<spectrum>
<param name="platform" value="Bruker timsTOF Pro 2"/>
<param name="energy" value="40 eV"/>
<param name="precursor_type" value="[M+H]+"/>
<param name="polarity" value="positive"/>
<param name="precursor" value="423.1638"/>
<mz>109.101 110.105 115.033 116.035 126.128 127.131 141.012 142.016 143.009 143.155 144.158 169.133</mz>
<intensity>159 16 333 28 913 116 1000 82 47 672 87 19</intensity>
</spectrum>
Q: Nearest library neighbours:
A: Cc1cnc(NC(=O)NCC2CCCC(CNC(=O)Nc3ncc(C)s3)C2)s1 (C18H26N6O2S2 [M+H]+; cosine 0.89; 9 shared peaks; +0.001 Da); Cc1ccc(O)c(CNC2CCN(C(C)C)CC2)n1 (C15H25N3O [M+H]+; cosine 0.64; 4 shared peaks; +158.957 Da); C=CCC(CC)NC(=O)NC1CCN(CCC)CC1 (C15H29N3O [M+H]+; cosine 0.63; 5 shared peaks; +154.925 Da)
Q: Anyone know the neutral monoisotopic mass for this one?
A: 422.1559
Q: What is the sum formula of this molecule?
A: C18H26N6O2S2
Q: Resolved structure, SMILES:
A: Cc1csc(NC(=O)NCC2CCCC(CNC(=O)Nc3nc(C)cs3)C2)n1
